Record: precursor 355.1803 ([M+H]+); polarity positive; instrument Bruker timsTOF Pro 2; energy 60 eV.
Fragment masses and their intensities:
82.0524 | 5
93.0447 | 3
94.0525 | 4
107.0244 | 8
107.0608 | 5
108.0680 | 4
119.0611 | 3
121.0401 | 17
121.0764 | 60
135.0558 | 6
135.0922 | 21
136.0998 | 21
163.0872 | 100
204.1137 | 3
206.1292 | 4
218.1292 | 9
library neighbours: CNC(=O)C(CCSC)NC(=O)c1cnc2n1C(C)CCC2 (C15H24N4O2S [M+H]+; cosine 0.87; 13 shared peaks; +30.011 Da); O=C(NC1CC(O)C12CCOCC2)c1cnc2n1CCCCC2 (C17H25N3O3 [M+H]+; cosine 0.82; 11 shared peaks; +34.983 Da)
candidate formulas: C16H26N4O3S (+1.3 ppm), C15H31ClN2O3S (-3.9 ppm), C16H26F4N2S (-6.4 ppm), C15H29Cl2FN4 (-6.5 ppm); 48 CHNOPSFCl formulas within 10 ppm
formula: C16H26N4O3S
fragments: 163.0872 C9H11N2O+; 135.0922 C8H11N2+; 121.0764 C7H9N2+
smiles: C(=O)(NC(CCSC)C(=O)N(C)OC)c1cnc2n1C(C)CCC2
